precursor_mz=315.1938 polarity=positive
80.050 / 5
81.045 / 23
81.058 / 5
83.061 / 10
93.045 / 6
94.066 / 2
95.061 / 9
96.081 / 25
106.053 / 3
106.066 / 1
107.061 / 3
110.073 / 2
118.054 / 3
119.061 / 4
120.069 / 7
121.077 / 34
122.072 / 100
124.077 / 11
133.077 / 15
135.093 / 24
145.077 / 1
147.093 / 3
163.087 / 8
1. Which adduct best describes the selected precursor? [M+H]+
2. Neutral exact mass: 314.1855
3. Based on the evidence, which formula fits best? C16H22N6O
4. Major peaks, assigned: 135.093 C8H11N2+, 122.072 C6H8N3+, 121.077 C7H9N2+, 96.081 C6H10N+, 81.045 C4H5N2+
5. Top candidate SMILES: Cc1nccc(NCC2CCC(=O)N(C)C2c2nccn2C)n1
6. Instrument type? Bruker timsTOF Pro 2
7. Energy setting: 60 eV
8. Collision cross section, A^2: 178.3
